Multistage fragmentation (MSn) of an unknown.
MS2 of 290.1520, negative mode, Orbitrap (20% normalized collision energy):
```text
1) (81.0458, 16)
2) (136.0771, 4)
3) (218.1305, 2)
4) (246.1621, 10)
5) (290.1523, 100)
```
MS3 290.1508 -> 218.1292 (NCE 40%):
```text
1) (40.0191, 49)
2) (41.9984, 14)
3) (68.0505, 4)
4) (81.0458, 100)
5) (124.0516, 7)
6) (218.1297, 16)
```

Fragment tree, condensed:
C15H20N3O3- -(C3H4O2)-> C12H16N3O-
How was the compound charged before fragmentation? [M-H]-
What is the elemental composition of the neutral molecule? C15H21N3O3
Which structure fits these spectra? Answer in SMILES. CCn1nc(C)cc1C(=O)N1CCC2(CC1)CC2C(=O)O
